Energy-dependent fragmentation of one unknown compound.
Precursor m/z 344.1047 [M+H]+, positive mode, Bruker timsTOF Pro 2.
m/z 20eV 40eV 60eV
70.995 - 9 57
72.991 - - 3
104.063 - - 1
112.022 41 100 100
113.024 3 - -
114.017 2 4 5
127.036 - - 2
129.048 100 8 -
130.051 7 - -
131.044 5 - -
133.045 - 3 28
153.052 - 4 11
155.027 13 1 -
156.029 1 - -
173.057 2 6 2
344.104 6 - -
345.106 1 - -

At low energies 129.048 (C5H9N2S+) dominates the spectrum; 112.022 (C5H6NS+) does so at high energies.
Question: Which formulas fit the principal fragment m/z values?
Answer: 155.027 C6H7N2OS+; 153.052 C9H7F2+; 133.045 C9H6F+; 129.048 C5H9N2S+; 112.022 C5H6NS+
Question: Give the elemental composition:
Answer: C15H16F3N3OS
Question: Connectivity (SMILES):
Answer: N(Cc1csc(C)n1)C(=O)NC(C)c1ccccc1C(F)(F)F
